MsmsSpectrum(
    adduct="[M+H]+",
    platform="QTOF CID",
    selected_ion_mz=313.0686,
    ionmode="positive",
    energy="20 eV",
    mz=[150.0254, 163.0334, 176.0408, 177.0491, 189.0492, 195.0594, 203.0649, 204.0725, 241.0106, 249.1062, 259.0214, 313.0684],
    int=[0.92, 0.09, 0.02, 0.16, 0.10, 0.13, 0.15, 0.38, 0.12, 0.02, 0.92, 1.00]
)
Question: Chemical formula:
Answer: C13H16N2O3S2
Question: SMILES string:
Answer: s1nc(NS(=O)(=O)CCOCC2CC2)c2ccccc12
